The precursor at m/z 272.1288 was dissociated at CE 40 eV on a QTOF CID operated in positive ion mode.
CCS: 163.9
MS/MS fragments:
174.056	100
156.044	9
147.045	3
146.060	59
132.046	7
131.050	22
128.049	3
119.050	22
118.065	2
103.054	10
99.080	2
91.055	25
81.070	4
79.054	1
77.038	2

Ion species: [M+H-CH3OH]+. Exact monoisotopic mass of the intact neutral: 303.1471. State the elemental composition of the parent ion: C16H18NO3+. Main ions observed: 174.056 C10H8NO2+; 156.044 C10H6NO+; 146.060 C9H8NO+; 132.046 C8H6NO+; 131.050 C9H7O+; 119.050 C8H7O+; 103.054 C8H7+; 91.055 C7H7+. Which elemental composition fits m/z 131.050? C9H7O+. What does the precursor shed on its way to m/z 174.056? C6H10O. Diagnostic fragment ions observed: 77.038 = phenyl. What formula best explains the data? C17H21NO4. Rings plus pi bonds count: 8. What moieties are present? amide; methoxy; benzene ring; furan. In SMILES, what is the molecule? N(C(=O)c1oc2ccccc2c1COC)C1(C)CCOCC1. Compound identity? 3-(methoxymethyl)-N-(4-methyloxan-4-yl)-1-benzofuran-2-carboxamide.
